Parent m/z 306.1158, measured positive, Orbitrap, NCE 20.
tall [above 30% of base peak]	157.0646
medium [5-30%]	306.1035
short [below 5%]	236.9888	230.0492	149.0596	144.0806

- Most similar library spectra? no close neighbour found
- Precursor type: [M+H]+
- Neutral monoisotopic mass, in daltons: 305.1086
- Candidate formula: C16H19NO3S
- Which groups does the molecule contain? carboxylic acid, secondary amine, thioether, benzene ring, furan
- What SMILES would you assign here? CSCCC(NCc1ccc(-c2ccccc2)o1)C(=O)O
- Can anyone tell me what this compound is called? N-[(5-phenylfuran-2-yl)methyl]methionine
